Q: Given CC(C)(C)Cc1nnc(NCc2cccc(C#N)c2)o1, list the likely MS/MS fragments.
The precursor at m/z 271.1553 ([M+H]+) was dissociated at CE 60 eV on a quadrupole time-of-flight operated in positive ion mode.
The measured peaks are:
Low (below 5%)	102.0340 [C7H4N+] 104.0502 [C7H6N+] 157.0401 [C9H5N2O+]
Mid (5-30%)	90.0343 131.0611 [C8H7N2+]
High (above 30% of base peak)	89.0392 [C7H5+] 116.0498 [C8H6N+]
